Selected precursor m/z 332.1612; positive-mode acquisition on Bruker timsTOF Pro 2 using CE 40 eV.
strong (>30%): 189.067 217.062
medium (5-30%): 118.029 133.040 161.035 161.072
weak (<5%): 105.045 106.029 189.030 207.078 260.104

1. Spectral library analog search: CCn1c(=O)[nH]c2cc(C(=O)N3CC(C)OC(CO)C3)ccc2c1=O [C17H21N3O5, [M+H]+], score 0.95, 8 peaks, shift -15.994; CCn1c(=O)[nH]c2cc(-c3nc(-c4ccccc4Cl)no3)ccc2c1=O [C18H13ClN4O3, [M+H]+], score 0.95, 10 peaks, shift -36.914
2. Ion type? [M+H]+
3. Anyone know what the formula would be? C17H21N3O4
4. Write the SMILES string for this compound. CCC1COCCN1C(=O)c1ccc2c(=O)n(CC)c(=O)[nH]c2c1
